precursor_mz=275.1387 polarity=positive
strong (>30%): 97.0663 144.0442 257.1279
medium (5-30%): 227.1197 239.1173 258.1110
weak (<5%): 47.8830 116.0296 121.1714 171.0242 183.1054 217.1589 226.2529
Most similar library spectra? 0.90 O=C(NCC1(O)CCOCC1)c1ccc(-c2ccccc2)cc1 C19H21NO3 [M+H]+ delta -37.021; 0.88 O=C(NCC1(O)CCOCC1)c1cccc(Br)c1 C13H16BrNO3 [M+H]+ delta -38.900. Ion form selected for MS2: [M+H]+. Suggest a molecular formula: C15H18N2O3. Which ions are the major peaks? 257.1279 C15H17N2O2+; 239.1173 C15H15N2O+; 227.1197 C14H15N2O+; 144.0442 C9H6NO+; 97.0663 C6H9O+. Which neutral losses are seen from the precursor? H2O (water) to 257.1279, H4O2 (two waters) to 239.1173. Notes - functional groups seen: amide; alcohol; benzene ring; indole. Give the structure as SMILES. O=C(NCC1(O)CCOCC1)c1cc2ccccc2[nH]1. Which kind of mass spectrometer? Bruker timsTOF Pro 2. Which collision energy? 20 eV. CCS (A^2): 163.9.
